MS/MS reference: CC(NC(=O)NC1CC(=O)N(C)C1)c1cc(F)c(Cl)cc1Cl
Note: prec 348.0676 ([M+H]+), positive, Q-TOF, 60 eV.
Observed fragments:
          MZ        Abund        label
     70.0669            5       C4H8N+
     98.0608          100      C5H8NO+
     99.0237            4
    119.0302            5       C8H4F+
    120.0375           19       C8H5F+
    135.0007           14
    136.0079           10
    155.0067           15     C8H5ClF+
    156.0140           12     C8H6ClF+
    170.9773            3
    190.9830            6    C8H6Cl2F+
